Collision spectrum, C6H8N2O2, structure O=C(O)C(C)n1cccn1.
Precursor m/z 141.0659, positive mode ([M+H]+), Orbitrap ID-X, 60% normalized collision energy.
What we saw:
95.060 893
78.033 32
69.044 999
68.049 572
67.041 29
54.034 85
52.018 53
45.033 58
43.018 39
42.034 342
41.038 131
